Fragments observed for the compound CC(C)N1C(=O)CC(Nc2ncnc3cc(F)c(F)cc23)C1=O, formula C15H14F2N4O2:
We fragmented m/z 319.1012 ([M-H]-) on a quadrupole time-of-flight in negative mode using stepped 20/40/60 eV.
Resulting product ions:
peakList = [(113.015, 8), (133.021, 7), (138.016, 3), (153.027, 48), (179.044, 6, "C9H5F2N2-"), (180.038, 100, "C8H4F2N3-"), (191.030, 7), (204.038, 9, "C10H4F2N3-"), (206.054, 5, "C10H6F2N3-"), (319.102, 50, "C15H13F2N4O2-")]
CCS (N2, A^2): 170.7
